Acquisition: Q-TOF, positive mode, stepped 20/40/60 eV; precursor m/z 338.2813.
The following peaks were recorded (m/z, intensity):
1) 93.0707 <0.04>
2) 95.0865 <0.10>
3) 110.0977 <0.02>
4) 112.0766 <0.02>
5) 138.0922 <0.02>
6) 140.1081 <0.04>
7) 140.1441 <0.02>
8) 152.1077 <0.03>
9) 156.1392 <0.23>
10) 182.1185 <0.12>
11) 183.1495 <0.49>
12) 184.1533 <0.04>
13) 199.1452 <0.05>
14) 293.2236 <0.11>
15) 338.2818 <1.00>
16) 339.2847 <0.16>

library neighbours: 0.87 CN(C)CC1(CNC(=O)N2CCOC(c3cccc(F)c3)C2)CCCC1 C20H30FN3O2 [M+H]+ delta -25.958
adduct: [M+H]+
candidate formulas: C19H35N3O2 (+3.3 ppm), C14H36ClN7 (+5.8 ppm), C24H35N (-8.7 ppm); 7 CHNOPSFCl formulas within 10 ppm
formula: C19H35N3O2
precursor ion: C19H36N3O2+
groups: tertiary amine, urea, piperidine
smiles: C12(CCOCC1)CCN(C(=O)NC1CCC(CN(C)C)CC1)CC2
name: N-{4-[(dimethylamino)methyl]cyclohexyl}-3-oxa-9-azaspiro[5.5]undecane-9-carboxamide
